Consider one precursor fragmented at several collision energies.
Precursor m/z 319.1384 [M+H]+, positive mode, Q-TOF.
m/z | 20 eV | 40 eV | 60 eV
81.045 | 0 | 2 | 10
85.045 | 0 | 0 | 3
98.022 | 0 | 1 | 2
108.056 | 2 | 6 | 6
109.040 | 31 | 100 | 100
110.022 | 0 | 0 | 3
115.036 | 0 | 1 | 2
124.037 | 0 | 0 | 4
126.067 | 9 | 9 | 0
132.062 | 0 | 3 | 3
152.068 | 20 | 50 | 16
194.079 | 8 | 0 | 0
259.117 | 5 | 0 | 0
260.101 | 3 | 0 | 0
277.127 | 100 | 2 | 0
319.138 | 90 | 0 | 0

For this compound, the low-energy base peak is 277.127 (C11H16F3N4O+) and the high-energy base peak is 109.040 (C5H5N2O+).
Molecular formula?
C13H17F3N4O2
Structure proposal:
CC(=O)N1CC(NC(=O)c2cn(C)cn2)CCC1C(F)(F)F
